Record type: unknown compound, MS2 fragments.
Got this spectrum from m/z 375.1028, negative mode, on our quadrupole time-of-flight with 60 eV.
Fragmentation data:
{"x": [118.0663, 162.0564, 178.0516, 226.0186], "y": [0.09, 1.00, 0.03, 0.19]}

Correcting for [M-H]-, the parent compound comes out at 375.1028 + 1.0073 = 376.1101 Da.
Taking C18H20N2O5S from the 135 candidates at 10 ppm (+2.1 ppm error, RDBE 10).
What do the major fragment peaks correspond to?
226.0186 C9H8NO4S-, loss of C9H11NO
162.0564 C9H8NO2-, loss of C9H11NO3S
118.0663 C8H8N-, loss of C10H11NO5S
Annotated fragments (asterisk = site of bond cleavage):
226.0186 *S(=O)(=O)c1ccc(N2CCOC2=O)cc1
162.0564 *c1ccc(N2CCOC2=O)cc1
Spectrum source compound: c1(NS(=O)(=O)c2ccc(N3CCOC3=O)cc2)ccc(OC(C)C)cc1, C18H20N2O5S.
